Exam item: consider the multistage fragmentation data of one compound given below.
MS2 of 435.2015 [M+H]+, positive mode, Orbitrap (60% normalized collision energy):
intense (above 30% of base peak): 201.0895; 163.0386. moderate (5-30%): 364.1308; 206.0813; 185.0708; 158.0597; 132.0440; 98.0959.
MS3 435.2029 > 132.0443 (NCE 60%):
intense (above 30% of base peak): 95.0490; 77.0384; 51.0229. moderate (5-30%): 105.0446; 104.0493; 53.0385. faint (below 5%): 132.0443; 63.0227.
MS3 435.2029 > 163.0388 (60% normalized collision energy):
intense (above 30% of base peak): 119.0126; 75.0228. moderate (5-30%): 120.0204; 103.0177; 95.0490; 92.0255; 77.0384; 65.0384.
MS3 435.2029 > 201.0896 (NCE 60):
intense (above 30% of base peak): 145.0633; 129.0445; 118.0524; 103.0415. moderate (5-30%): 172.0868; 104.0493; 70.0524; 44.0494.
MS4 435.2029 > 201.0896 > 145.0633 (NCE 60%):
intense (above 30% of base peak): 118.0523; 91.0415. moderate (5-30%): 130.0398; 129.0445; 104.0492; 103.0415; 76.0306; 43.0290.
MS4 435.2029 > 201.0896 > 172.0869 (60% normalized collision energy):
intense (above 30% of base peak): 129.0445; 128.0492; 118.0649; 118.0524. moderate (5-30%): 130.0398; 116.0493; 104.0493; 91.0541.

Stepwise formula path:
C24H27N4O4+ -(C16H21N3O3)-> C8H6NO+
C24H27N4O4+ -(C15H20N4O)-> C9H7O3+
C24H27N4O4+ -(C13H16NO3)-> C11H11N3O+ -(C3H4O)-> C8H7N3+
C24H27N4O4+ -(C13H16NO3)-> C11H11N3O+ -(CHO)-> C10H10N3+
formula	C24H26N4O4
smiles	COC(=O)c1ccc(C(=O)NCc2nn(CCN3CCCC3)c(=O)c3ccccc23)cc1
